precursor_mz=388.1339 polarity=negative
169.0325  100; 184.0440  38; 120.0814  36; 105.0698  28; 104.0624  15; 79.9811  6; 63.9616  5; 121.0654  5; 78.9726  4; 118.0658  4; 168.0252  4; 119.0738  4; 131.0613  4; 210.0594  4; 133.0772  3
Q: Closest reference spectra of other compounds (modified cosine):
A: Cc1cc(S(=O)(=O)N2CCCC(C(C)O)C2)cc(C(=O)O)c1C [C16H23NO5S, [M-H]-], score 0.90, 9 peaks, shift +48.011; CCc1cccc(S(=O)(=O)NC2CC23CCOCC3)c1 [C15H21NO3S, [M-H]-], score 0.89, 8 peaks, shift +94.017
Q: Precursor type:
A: [M-H]-
Q: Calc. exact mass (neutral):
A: 389.1409
Q: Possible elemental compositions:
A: C19H23N3O4S (+0.6 ppm), C14H21ClF5N5 (+1.6 ppm), C16H30ClF2NOS2 (-3.5 ppm), C10H28N7O3PS2 (-5.4 ppm), C24H23NO2S (-9.7 ppm); 111 CHNOPSFCl formulas within 10 ppm
Q: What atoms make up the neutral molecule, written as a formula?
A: C19H23N3O4S
Q: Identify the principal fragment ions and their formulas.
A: 184.0440 C8H10NO2S-, 169.0325 C8H9O2S-, 105.0698 C8H9-, 104.0624 C8H8-, 79.9811 H2NO2S-
Q: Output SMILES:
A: Cc1ccc(S(=O)(=O)N2CCN(Cc3ncccc3C(=O)O)CC2)cc1C
Q: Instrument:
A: Bruker timsTOF Pro 2
Q: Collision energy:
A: 60 eV
Q: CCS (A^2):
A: 206.2
